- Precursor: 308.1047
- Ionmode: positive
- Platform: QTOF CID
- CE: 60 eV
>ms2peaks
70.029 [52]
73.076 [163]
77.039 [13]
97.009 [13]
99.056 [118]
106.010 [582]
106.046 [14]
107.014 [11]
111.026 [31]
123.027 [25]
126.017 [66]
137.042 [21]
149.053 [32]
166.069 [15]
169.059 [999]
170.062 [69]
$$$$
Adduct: [M+H]+
Formula: C12H16F3N3OS
Smiles: O=C(NCCN1CCc2sccc2C1)NCC(F)(F)F
